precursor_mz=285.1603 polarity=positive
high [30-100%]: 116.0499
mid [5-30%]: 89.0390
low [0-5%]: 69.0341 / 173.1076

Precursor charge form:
[M+H-2H2O]+
Neutral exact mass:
320.1736
Candidate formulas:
C17H24N2O4 (+1.7 ppm), C10H21F5N6 (-2.0 ppm), C8H23F3N8S (+7.2 ppm), C12H22F2N6O2 (-9.6 ppm); 26 CHNOPSFCl formulas within 10 ppm
Which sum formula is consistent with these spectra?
C17H24N2O4
Functional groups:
amide; pyridine
Resolved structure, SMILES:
O=C(COCC1CCCO1)NC1CCCOC1c1ccncc1
Identity:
2-[(oxolan-2-yl)methoxy]-N-[(2R,3S)-2-(pyridin-4-yl)oxan-3-yl]acetamide
Instrument:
Bruker timsTOF Pro 2
Energy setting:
40 eV
Collision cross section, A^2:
169.5
